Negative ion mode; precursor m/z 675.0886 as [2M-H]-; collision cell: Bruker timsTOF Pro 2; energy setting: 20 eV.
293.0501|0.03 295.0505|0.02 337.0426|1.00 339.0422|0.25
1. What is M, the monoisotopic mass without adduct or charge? 338.0492
2. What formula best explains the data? C15H15ClN2O3S
